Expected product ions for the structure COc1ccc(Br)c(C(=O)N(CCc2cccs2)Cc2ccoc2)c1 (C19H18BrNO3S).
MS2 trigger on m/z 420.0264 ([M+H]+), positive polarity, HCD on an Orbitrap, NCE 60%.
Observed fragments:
TALL, > 30 % at m/z 81.0327, 212.9536.
MEDIUM, 5–30 % at m/z 53.0382, 78.0457, 111.0254, 124.0509, 169.9351.
SHORT, ≤ 5 % at m/z 182.9541.
